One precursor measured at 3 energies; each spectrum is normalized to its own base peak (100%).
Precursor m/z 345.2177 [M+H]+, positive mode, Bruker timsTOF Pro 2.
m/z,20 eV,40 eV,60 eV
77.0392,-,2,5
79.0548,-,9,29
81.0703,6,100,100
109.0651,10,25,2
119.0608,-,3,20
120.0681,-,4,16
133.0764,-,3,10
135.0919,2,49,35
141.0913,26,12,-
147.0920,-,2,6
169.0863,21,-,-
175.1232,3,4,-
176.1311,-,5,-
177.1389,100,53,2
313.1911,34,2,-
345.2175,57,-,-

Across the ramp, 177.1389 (C11H17N2+) is the base peak at the low end and 81.0703 (C6H9+) at the high end.
1. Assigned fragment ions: 313.1911 C19H25N2O2+; 177.1389 C11H17N2+; 169.0863 C9H13O3+; 141.0913 C8H13O2+; 135.0919 C8H11N2+; 120.0681 C7H8N2+; 119.0608 C7H7N2+; 109.0651 C7H9O+
2. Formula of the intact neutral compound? C20H28N2O3
3. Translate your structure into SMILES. COC(=O)C1CCC(C(=O)N2c3ccccc3N(C)CCC2C)CC1
